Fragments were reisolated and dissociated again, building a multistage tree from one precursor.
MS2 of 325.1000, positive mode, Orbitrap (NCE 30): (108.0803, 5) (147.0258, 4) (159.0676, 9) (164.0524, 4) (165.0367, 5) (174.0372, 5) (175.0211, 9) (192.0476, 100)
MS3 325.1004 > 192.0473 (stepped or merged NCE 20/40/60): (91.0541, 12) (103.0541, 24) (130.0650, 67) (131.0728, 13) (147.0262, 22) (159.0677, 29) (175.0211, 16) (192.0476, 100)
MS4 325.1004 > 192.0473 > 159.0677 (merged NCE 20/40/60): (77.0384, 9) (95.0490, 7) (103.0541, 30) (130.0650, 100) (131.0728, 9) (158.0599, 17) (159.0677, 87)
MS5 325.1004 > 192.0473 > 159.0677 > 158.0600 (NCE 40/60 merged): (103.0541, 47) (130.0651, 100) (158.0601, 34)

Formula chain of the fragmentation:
C18H17N2O2S+ -(C8H7NO)-> C10H10NOS+ -(HS)-> C10H9NO+ -(H)-> C10H8NO+
{"adduct": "[M+H-H2O]+", "formula": "C18H18N2O3S", "smiles": "c1cc(-c2ccco2)sc1C(O)CNC(=O)Nc1ccccc1C"}
